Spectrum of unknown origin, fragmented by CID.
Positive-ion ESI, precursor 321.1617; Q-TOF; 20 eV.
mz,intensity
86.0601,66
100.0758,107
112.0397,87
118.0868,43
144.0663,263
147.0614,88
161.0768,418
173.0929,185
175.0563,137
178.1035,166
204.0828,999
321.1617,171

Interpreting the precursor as [M+H]+ gives M = 321.1617 - 1.0073, i.e. 320.1544 Da.
10 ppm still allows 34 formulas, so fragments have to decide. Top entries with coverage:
C8H23F2N6O3P +2.2 ppm, 79%
C17H21FN2O3 +2.5 ppm, 100%
C10H18F2N8O2 +7.3 ppm, 86%
C12H24N4O4S +8.1 ppm, 75%
Top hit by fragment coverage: C17H21FN2O3 [+2.5 ppm, RDBE 8]
Formulas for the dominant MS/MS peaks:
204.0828 C12H11FNO+, loss of C5H11NO2
178.1035 C11H13FN+, loss of C6H9NO3
173.0929 C7H13N2O3+, loss of C10H9F
161.0768 C11H10F+, loss of C6H12N2O3
144.0663 C6H10NO3+, loss of C11H12FN
Here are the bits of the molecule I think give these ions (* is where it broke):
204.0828 *C(=O)N1CC=C(c2ccc(F)cc2)CC1
178.1035 *N1CC=C(c2ccc(F)cc2)CC1
161.0768 *CC=C(CC*)c1ccc(F)cc1
144.0663 *C(=O)NCCCC(=O)OC
The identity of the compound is COC(=O)CCCNC(=O)N1CC=C(c2ccc(F)cc2)CC1, formula C17H21FN2O3.
Caveat: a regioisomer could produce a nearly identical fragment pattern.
